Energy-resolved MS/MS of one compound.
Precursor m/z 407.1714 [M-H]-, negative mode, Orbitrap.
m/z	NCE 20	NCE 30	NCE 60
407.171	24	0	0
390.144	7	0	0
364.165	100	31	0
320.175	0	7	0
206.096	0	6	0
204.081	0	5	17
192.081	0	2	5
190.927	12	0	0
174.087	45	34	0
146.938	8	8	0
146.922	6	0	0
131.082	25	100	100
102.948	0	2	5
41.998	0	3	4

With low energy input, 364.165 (C21H22N3O3-) is the prominent product ion; with high energy input, 131.082 (C5H11N2O2-) is.
FRAGMENTS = 364.165 C21H22N3O3-; 174.087 C6H12N3O3-; 131.082 C5H11N2O2-
FORMULA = C22H24N4O4
SMILES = NC(=O)NCCCC(NC(=O)Cn1c(-c2ccccc2)cc2ccccc21)C(=O)O
NAME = EiM08-07336
